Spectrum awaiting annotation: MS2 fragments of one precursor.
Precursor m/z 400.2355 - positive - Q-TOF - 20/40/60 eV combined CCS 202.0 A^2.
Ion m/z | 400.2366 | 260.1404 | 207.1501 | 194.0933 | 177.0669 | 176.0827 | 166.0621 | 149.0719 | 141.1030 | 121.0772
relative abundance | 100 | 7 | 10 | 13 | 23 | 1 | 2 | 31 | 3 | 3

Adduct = [M+H]+
Formula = C21H29N5O3
Smiles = O=C(NC1CCC(N2CCN3C(=O)CCC3C2)C1)c1cc(O)nc2c1CCCN2
